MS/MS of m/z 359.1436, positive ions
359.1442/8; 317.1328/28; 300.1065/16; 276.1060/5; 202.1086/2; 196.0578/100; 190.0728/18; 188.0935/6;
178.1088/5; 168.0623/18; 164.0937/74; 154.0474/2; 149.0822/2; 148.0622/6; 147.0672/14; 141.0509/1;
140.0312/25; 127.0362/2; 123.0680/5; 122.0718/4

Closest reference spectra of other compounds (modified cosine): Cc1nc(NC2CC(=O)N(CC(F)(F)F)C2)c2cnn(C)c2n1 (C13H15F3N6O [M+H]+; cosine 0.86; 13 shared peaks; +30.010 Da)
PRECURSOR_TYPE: [M+H]+
What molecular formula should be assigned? C17H16F2N6O
Predicted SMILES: Cc1nc(NC2CC(=O)N(c3c(F)cccc3F)C2)c2cnn(C)c2n1
Putative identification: 1-(2,6-difluorophenyl)-4-({1,6-dimethyl-1H-pyrazolo[3,4-d]pyrimidin-4-yl}amino)pyrrolidin-2-one
Instrument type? Bruker timsTOF Pro 2
CE: 40 eV
CCS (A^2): 187.2
